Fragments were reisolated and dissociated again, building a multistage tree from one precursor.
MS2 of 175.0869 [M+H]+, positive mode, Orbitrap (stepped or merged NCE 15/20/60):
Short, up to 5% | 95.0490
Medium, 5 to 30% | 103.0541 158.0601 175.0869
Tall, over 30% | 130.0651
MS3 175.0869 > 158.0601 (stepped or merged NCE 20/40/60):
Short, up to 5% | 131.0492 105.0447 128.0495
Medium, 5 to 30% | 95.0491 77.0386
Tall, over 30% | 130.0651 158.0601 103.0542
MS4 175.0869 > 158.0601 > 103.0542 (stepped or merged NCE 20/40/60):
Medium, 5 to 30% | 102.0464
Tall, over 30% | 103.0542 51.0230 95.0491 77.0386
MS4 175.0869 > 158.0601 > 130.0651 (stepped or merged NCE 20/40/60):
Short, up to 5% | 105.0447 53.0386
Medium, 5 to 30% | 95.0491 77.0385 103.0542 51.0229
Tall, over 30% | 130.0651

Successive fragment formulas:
C10H11N2O+ -(H3N)-> C10H8NO+ -(C2HNO)-> C8H7+
C10H11N2O+ -(H3N)-> C10H8NO+ -(CO)-> C9H8N+
FORMULA	C10H10N2O
CLASS	Indoles
NP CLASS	Alkaloids / Tryptophan alkaloids
NAME	indole-3-acetamide
SMILES	[nH]1cc(CC(N)=O)c2ccccc12
REPORTED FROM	Pseudomonas savastanoi, Arabidopsis thaliana
